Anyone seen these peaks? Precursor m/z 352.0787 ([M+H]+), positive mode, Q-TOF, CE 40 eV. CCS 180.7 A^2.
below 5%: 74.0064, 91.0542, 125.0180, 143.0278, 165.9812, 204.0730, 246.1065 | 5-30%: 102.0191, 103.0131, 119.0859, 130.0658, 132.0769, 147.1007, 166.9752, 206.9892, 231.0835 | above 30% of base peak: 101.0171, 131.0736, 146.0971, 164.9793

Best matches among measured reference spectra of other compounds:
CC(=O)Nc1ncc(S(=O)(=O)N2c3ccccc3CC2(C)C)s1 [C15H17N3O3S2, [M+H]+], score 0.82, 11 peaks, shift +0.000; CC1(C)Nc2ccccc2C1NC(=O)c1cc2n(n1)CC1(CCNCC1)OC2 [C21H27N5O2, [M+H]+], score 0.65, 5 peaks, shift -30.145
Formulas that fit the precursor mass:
C13H11F2N7OS (+0.1 ppm), C15H17N3O3S2 (+0.8 ppm), C10H15ClFN7O2S (+9.6 ppm); 105 CHNOPSFCl formulas within 10 ppm
What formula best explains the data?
C15H17N3O3S2
Note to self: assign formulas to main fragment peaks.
164.9793 C3H5N2O2S2+; 146.0971 C10H12N+; 101.0171 C3H5N2S+
What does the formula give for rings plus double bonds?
9
Putative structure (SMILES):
CC(=O)Nc1ncc(S(=O)(=O)N2CCc3cc(C)c(C)cc32)s1
